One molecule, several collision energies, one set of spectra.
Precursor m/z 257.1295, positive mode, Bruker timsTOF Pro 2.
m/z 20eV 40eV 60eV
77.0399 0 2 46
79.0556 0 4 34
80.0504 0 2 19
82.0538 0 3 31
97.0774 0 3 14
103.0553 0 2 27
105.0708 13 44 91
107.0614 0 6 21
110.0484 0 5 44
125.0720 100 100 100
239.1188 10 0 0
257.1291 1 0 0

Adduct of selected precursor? [M+H]+. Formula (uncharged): C15H16N2O2. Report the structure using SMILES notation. c1cc(C)ccc1CC(=O)Nc1cccn(C)c1=O. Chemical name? N-(1-methyl-2-oxo-1,2-dihydropyridin-3-yl)-2-(4-methylphenyl)acetamide.
